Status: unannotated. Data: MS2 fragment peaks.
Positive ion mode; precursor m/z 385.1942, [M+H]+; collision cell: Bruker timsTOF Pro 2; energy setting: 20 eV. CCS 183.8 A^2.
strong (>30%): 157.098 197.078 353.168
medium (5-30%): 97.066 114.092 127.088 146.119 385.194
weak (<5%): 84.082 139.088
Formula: C19H26F2N2O4
Groups: methoxy, urea, benzene ring
Smiles: COC1(CNC(=O)NC2CCCc3cc(OC(F)F)ccc32)CCOCC1
